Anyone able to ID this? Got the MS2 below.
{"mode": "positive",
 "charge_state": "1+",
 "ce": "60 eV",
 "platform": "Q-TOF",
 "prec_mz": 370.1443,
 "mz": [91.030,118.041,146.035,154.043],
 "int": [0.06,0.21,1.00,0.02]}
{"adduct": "[M+H]+", "formula": "C19H20ClN5O", "smiles": "Cc1ccc(Cl)cc1N1CCC(CNC(=O)c2cnn3cccnc23)C1"}
